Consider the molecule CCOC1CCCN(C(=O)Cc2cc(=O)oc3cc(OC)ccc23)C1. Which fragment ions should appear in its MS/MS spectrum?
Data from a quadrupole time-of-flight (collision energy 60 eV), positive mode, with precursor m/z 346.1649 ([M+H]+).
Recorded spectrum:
189.054=7
173.060=5
161.060=49
146.037=14
145.065=25
133.065=8
130.042=7
128.071=5
118.042=16
102.047=30
84.081=100
82.066=9
Collision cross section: 182.5
